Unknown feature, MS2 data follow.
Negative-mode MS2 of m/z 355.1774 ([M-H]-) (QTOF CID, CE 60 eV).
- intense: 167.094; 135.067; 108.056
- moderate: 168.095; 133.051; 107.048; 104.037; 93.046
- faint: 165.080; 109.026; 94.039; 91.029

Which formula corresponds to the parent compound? C19H24N4O3
Write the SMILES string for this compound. CC=CCOc1cccc(CC(=O)N2CC(OC)C(c3c[nH]nn3)C2)c1
